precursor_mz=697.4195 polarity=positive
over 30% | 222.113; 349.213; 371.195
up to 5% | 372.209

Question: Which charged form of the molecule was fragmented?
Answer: [2M+H]+
Question: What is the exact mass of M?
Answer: 348.2049
Question: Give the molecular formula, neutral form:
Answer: C19H28N2O4
Question: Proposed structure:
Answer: O=C(NC1CC12CCOCC2)C1CC1C(=O)NC1CC12CCOCC2
Question: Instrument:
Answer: Bruker timsTOF Pro 2
Question: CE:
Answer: stepped 20/40/60 eV
Question: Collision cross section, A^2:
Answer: 255.5
